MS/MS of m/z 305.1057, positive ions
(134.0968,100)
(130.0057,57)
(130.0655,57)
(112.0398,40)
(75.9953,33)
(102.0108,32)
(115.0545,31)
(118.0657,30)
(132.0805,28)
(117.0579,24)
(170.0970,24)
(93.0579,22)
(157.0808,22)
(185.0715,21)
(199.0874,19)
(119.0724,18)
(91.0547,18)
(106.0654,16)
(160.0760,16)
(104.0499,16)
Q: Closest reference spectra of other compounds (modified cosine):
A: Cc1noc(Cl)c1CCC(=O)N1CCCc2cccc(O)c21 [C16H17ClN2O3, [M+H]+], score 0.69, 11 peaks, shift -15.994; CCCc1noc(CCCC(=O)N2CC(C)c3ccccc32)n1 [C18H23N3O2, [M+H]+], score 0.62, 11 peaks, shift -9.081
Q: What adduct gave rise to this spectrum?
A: [M+H]+
Q: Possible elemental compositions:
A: C16H17ClN2O2 (+1.9 ppm), C12H15F3N4S (+4.8 ppm), C13H17FO7 (+8.5 ppm), C14H16ClF3N2 (+9.9 ppm); 54 CHNOPSFCl formulas within 10 ppm
Q: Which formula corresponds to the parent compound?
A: C16H17ClN2O2
Q: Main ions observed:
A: 134.0968 C9H12N+; 130.0655 C9H8N+; 130.0057 C5H5ClNO+
Q: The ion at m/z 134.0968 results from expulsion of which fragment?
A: C7H6ClNO2
Q: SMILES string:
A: Cc1noc(Cl)c1CCC(=O)N(CC=C)c1ccccc1
Q: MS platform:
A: Bruker timsTOF Pro 2
Q: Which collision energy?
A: 40 eV
Q: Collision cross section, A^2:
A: 164.2
